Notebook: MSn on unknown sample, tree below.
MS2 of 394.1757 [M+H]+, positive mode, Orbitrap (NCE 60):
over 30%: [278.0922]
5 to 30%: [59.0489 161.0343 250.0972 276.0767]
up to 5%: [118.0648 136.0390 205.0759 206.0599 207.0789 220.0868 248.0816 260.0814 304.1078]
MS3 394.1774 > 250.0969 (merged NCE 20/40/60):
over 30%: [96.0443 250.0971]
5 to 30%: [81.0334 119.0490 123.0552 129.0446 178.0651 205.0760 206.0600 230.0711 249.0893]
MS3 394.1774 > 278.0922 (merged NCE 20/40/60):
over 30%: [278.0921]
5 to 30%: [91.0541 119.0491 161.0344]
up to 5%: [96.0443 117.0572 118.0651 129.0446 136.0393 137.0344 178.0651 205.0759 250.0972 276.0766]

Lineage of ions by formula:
C22H24N3O4+ -(C7H12O3)-> C15H12N3O+
C22H24N3O4+ -(C6H12O2)-> C16H12N3O2+
Give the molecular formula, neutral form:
C22H23N3O4
Which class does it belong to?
Diazanaphthalenes / Benzodiazines
Which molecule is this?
Erlotinib
Write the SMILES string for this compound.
C#Cc1cccc(Nc2ncnc3cc(OCCOC)c(OCCOC)cc23)c1
